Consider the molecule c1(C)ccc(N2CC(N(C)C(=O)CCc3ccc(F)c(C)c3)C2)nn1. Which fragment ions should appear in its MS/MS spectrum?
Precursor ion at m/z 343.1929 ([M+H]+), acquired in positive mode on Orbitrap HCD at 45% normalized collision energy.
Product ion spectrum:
# Strong (30-100%)
148.087 [C8H10N3+]
# Medium (5-30%)
123.060 [C8H8F+]	179.129 [C9H15N4+]
# Weak (0-5%)
70.065 [C4H8N+]	121.076 [C7H9N2+]	122.071 [C6H8N3+]	136.087 [C7H10N3+]	193.108 [C9H13N4O+]	343.193 [C19H24FN4O+]
